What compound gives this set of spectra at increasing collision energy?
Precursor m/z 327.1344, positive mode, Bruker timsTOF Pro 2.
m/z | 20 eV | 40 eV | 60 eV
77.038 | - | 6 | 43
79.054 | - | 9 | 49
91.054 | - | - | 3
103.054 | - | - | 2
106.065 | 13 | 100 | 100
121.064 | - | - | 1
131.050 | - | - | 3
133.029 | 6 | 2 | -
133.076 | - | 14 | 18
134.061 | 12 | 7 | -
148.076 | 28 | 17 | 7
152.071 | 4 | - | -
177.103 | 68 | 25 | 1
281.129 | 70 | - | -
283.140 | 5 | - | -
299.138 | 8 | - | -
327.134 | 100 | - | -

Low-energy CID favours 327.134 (C18H19N2O4+), whereas high-energy CID favours 106.065 (C7H8N+).
Adduct: [M+H]+
Formula: C18H18N2O4
Smiles: Cc1cc(C)nc(C(=O)N2CCOc3ccccc3C2C(=O)O)c1
Name: 4-(4,6-dimethylpyridine-2-carbonyl)-2,3,4,5-tetrahydro-1,4-benzoxazepine-5-carboxylic acid
